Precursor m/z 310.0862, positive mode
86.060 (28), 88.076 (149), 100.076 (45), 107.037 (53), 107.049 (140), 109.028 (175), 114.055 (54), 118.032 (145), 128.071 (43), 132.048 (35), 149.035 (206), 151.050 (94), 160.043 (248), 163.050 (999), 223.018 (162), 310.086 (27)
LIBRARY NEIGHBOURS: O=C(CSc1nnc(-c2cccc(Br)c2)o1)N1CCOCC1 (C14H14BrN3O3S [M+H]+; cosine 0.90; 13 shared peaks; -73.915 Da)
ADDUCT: [M+H]+
CANDIDATE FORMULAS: C13H12F5NO2 (+0.3 ppm), C8H18F3N3O2S2 (-1.1 ppm), C13H15N3O4S (+1.9 ppm), C16H14F3NS (-3.2 ppm), C16H11F4NO (+4.0 ppm); 31 CHNOPSFCl formulas within 5 ppm
FORMULA: C13H15N3O4S
FRAGMENTS: 223.018 C9H7N2O3S+, 160.043 C6H10NO2S+, 151.050 C7H7N2O2+, 149.035 C7H5N2O2+, 118.032 C4H8NOS+, 114.055 C5H8NO2+, 109.028 C6H5O2+, 88.076 C4H10NO+
SMILES: c1(C)occc1-c1nnc(SCC(=O)N2CCOCC2)o1
INSTRUMENT: Orbitrap ID-X
COLLISION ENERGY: NCE 30%
